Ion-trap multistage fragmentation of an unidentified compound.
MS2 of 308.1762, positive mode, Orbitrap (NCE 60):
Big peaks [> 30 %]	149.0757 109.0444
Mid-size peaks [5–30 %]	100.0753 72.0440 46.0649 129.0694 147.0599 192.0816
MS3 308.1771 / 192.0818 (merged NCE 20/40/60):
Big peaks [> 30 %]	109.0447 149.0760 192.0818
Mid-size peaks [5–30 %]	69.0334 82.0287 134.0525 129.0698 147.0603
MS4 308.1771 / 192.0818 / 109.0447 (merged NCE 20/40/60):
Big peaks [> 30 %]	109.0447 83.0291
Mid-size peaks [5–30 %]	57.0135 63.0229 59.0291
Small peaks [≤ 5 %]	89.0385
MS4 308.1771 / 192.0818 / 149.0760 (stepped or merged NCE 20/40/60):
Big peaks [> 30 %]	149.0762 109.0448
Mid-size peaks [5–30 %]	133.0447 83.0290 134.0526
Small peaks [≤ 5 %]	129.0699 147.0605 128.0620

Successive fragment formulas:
C16H23FN3O2+, minus C5H12N2O gives C11H11FNO+, minus C4H5NO gives C7H6F+
C16H23FN3O2+, minus C5H12N2O gives C11H11FNO+, minus CHNO gives C10H10F+
adduct	[M+H]+
formula	C16H22FN3O2
smiles	CN(C)C(=O)CCNC(=O)N1CCCC1c1cccc(F)c1
